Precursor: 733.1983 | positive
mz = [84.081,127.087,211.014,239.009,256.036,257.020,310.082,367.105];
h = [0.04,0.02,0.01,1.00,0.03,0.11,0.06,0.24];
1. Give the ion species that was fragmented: [2M+H]+
2. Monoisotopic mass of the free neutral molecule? 366.0962
3. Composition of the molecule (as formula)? C16H16F2N4O2S
4. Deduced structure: CCN(C(=O)c1csc(Nc2cc(F)cc(F)c2)n1)C1CCNC1=O
5. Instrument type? Bruker timsTOF Pro 2
6. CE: 60 eV
7. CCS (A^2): 252.0
